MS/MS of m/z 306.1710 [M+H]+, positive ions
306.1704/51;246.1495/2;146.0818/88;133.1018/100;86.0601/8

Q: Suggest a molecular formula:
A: C17H23NO4
Q: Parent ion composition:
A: C17H24NO4+
Q: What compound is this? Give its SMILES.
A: COC(=O)C1CN(C(=O)Cc2c(C)cc(C)cc2C)CCO1
Q: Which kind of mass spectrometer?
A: Bruker timsTOF Pro 2
Q: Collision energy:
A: 20 eV
Q: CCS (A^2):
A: 170.1
